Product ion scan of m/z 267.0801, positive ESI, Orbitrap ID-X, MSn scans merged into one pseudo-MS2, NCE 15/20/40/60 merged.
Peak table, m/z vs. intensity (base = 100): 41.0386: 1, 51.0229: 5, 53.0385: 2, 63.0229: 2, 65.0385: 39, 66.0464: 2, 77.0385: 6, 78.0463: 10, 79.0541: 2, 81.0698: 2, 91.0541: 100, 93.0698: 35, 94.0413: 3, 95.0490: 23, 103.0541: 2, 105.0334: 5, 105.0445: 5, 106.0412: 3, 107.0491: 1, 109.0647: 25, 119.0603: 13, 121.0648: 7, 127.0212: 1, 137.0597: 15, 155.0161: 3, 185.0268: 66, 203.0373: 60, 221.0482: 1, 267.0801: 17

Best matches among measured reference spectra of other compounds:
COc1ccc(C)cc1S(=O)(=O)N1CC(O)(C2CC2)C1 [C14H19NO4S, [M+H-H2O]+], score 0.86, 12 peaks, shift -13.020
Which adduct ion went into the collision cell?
[M+H]+
Formula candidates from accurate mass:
C6H13F3N2O6 (+0.9 ppm), C12H14N2O3S (+1.2 ppm), C10H16F2N2S2 (+2.0 ppm), C10H16FO5P (+3.3 ppm), C7H9F3N6O2 (-4.1 ppm); 15 CHNOPSFCl formulas within 5 ppm
Which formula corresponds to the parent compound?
C12H14N2O3S
Report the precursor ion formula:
C12H15N2O3S+
Assign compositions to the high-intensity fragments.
185.0268 C8H9O3S+, 109.0647 C7H9O+, 93.0698 C7H9+, 91.0541 C7H7+, 78.0463 C6H6+
List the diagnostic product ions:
77.0385 = phenyl
What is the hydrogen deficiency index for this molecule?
7
Any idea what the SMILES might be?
COc1ccc(C)cc1S(=O)(=O)n1ccc(C)n1
